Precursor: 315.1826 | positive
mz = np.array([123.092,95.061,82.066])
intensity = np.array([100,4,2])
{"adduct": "[M+H]+", "candidate_formulas": "C17H22N4O2 (+3.3 ppm), C13H27FO7 (+4.0 ppm), C9H27ClN8S (-4.7 ppm), C14H23F5N2 (-9.0 ppm), C10H27FN6S2 (+9.7 ppm); 27 CHNOPSFCl formulas within 10 ppm", "formula": "C17H22N4O2", "smiles": "CCc1nn(C)cc1CNc1nc2cc(CCOC)ccc2o1", "instrument": "Bruker timsTOF Pro 2", "collision_energy": "40 eV", "ccs": "179.0"}
